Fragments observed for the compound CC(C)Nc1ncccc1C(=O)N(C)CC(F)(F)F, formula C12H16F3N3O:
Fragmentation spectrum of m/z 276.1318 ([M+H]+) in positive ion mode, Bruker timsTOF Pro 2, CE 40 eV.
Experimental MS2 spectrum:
93.0449  0.640
103.0296  0.025
104.0496  0.028
121.0401  1.000
123.0559  0.046
145.0767  0.766
163.0875  0.114
Collision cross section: 156.9
